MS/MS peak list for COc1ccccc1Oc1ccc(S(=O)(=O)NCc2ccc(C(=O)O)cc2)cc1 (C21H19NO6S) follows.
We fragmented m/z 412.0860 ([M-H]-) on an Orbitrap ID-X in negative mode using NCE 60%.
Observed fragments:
93.0338 <1.00> 109.0288 <0.24> 185.0596 <0.23> 262.0530 <0.22> 199.0390 <0.21> 64.9696 <0.20> 108.0209 <0.18> 183.0440 <0.15> 63.9618 <0.14> 278.0480 <0.13> 171.0441 <0.11> 198.0548 <0.10> 155.9877 <0.08> 170.0601 <0.07> 107.0369 <0.07> 170.9985 <0.05>
